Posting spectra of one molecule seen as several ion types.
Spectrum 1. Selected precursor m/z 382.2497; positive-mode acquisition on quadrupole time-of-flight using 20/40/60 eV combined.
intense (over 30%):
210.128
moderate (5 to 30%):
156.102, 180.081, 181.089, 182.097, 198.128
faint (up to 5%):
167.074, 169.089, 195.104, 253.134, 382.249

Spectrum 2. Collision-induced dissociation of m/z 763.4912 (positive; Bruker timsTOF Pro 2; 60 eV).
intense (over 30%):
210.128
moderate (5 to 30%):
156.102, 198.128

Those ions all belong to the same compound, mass 381.2424 from 382.2497 as [M+H]+; 381.2420 from 763.4912 as [2M+H]+.
Formula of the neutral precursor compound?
C23H31N3O2
Assign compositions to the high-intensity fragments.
from the [M+H]+ precursor, 210.128 C15H16N+, 198.128 C14H16N+, 182.097 C13H12N+, 181.089 C13H11N+, 180.081 C13H10N+
What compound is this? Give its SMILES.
CCN(c1ccccc1)c1ccc(CNC(=O)N2CC(C)C(C)(CO)C2)cc1
